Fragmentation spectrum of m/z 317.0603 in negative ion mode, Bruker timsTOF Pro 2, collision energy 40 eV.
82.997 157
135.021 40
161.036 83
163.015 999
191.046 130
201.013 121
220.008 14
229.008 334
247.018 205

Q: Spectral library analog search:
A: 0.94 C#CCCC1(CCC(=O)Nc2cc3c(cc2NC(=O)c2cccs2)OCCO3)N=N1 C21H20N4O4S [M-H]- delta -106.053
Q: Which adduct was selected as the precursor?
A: [M-H]-
Q: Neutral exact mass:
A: 318.0674
Q: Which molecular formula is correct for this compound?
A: C15H14N2O4S
Q: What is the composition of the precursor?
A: C15H13N2O4S-
Q: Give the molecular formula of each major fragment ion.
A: 247.018 C11H7N2O3S-, 229.008 C11H5N2O2S-, 82.997 C4H3S-
Q: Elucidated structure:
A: CC(=O)Nc1cc2c(cc1NC(=O)c1cccs1)OCCO2
